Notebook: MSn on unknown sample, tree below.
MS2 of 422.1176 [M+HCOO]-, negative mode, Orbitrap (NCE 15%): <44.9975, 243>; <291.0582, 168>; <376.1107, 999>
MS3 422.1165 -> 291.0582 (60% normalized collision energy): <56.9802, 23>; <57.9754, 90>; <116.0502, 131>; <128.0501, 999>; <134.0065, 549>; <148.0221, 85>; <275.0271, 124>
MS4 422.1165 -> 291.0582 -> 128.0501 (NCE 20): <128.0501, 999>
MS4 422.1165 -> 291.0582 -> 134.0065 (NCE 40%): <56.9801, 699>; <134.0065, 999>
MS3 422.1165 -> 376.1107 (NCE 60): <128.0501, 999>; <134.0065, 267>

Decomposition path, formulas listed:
C22H20N3O4S- -(C5H9NO3)-> C17H11N2OS- -(C8H5NOS)-> C9H6N-
C22H20N3O4S- -(C5H9NO3)-> C17H11N2OS- -(C10H7NO)-> C7H4NS-
C22H20N3O4S- -(CH2O2)-> C21H18N3O2S-
Formula: C21H19N3O2S
Smiles: CC(C)NC(=O)Cn1cc(C(=O)c2cc3cccnc3s2)c2ccccc21
